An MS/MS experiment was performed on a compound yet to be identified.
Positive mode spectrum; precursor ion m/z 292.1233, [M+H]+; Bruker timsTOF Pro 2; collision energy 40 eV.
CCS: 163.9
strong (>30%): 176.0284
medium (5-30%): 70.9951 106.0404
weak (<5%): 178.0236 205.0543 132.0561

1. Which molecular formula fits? C13H17N5OS
2. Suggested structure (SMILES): CC(C)N(CC(N)=O)Cc1csc(-c2ncccn2)n1
